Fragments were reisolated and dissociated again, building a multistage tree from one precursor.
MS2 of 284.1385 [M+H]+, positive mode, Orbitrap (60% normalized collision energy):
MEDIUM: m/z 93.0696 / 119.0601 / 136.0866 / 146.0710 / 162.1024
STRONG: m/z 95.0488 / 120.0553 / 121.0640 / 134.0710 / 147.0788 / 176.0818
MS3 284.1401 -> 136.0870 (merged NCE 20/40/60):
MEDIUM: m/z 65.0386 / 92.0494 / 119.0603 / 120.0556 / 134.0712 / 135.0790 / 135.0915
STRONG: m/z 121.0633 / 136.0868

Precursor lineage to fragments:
C16H18N3O2+ -(C9H8O2)-> C7H10N3+
{"formula": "C16H17N3O2", "smiles": "CC(Oc1ccccc1)C(=O)Nc1nccnc1C1CC1"}
